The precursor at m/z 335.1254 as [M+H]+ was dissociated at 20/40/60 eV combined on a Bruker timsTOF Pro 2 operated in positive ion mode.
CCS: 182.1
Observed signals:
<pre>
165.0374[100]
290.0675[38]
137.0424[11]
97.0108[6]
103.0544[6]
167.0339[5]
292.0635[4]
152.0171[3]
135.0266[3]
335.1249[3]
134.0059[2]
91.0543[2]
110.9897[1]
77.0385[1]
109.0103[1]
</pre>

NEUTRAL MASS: 334.1174
FRAGMENTS: 290.0675 C15H16NOS2+, 165.0374 C9H9OS+, 152.0171 C7H6NOS+, 137.0424 C8H9S+, 135.0266 C8H7S+, 97.0108 C5H5S+
FORMULA: C17H22N2OS2
GROUPS: amide, tertiary amine, thiophene
SMILES: CN(C)C(CNC(=O)c1csc2c1CCCC2)c1cccs1
NAME: N-[2-(dimethylamino)-2-(thiophen-2-yl)ethyl]-4,5,6,7-tetrahydro-1-benzothiophene-3-carboxamide
